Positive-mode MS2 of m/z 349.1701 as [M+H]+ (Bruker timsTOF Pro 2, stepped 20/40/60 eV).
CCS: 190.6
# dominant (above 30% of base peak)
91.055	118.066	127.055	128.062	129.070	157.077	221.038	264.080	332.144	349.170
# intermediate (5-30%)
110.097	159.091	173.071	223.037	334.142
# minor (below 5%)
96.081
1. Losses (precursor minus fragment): H3N (ammonia) to 332.144
2. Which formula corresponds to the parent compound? C17H24N4O2S
3. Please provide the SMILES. Cc1ccc(-n2cc(S(=O)(=O)N3CCCC(C(C)N)C3)cn2)cc1
